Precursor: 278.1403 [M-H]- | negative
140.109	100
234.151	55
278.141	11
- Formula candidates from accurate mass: C15H21NO4 (+1.9 ppm), C13H23F2NOS (+2.6 ppm), C10H22ClN5O2 (+4.9 ppm), C9H22N5O3P (+5.6 ppm); 13 CHNOPSFCl formulas within 10 ppm
- Formula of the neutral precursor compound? C15H21NO4
- Propose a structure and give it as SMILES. Cc1cc(CNC(=O)C2CCCC2(C)C)oc1C(=O)O
- MS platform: Bruker timsTOF Pro 2
- Energy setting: 20 eV
- CCS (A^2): 176.7
